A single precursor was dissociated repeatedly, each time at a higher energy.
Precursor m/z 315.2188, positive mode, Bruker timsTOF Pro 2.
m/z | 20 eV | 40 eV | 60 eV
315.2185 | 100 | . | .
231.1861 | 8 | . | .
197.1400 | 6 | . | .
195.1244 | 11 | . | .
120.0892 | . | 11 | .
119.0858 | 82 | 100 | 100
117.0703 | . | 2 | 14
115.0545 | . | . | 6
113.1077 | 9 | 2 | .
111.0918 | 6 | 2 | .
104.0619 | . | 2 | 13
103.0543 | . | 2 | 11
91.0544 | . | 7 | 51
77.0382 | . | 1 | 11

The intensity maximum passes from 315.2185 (C18H27N4O+) at low energy to 119.0858 (C9H11+) at high energy.
{"adduct": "[M+H]+", "fragments": "195.1244 C9H15N4O+, 119.0858 C9H11+, 117.0703 C9H9+, 104.0619 C8H8+, 103.0543 C8H7+, 91.0544 C7H7+, 77.0382 C6H5+", "formula": "C18H26N4O", "smiles": "Cc1ccc(CN2CCCN(Cc3noc(C)n3)CC2)c(C)c1"}
